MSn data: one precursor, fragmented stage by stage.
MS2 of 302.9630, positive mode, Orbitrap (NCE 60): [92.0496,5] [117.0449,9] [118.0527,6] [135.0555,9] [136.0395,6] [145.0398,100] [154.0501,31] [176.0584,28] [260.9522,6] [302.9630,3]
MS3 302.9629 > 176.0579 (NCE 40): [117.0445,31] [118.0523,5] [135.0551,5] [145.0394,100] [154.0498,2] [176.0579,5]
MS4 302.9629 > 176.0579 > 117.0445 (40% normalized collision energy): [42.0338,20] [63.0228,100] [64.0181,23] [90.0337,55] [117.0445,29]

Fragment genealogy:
C9H8IN2O2+ -(I)-> C9H8N2O2+ -(C2H3O2)-> C7H5N2+
1. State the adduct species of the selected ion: [M+H]+
2. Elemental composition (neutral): C9H7IN2O2
3. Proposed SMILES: COC(=O)c1ccc2ncc(I)n2c1
